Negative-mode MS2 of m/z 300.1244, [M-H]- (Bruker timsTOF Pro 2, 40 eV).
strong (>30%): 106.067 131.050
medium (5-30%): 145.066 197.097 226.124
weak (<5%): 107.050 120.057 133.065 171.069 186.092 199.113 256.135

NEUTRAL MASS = 301.1314
FORMULA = C17H19NO4
FRAGMENTS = 226.124 C15H16NO-; 197.097 C14H13O-; 145.066 C10H9O-; 131.050 C9H7O-; 106.067 C7H8N-
GROUPS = carboxylic acid; tertiary amine; benzene ring; pyrrolidine; furan
SMILES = Cc1ccc2oc(CN3CC4COCC4(C(=O)O)C3)cc2c1
